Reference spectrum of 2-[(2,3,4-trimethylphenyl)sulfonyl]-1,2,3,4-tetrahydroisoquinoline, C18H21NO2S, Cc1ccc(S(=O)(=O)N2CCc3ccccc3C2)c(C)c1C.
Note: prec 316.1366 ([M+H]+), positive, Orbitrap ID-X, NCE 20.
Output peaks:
316.1363 [0.92] C18H22NO2S+
284.1103 [0.19] C17H18NOS+
183.0471 [0.57] C9H11O2S+
155.0486 [0.24]
138.0546 [0.05]
137.0956 [0.46]
132.0803 [1.00] C9H10N+
119.0850 [0.28] C9H11+
